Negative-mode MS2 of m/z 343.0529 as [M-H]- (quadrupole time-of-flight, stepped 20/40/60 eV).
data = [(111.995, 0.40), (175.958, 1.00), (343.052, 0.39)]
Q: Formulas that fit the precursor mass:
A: C9H14F2N4O6S (-0.1 ppm), C14H17ClN2O4S (+1.2 ppm), C10H16O13 (+3.2 ppm); 121 CHNOPSFCl formulas within 10 ppm
Q: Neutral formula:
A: C14H17ClN2O4S
Q: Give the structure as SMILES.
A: N1(S(=O)(=O)c2cncc(Cl)c2)C(C(=O)O)CC2CCCCC21
